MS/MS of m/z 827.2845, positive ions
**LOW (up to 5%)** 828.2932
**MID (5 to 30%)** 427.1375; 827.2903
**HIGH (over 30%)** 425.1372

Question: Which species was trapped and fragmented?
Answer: [2M+Na]+
Question: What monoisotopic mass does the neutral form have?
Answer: 402.1474
Question: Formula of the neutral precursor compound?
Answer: C18H22N6O3S
Question: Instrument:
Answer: Bruker timsTOF Pro 2
Question: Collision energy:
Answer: 20 eV
Question: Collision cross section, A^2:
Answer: 285.6
